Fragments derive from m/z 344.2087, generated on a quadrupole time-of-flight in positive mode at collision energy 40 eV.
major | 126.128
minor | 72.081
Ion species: [M+H]+
Candidate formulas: C13H28F3N5S (-1.0 ppm), C18H25N5O2 (+1.7 ppm), C16H24F3N5 (+8.9 ppm), C18H30FNO2S (+9.6 ppm), C23H25N3 (-10.0 ppm); 29 CHNOPSFCl formulas within 10 ppm
Neutral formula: C18H25N5O2
Give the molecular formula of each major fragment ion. 126.128 C8H16N+
Give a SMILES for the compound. CC(C(=O)NCCc1noc(-c2ccccn2)n1)N1CCCCCC1
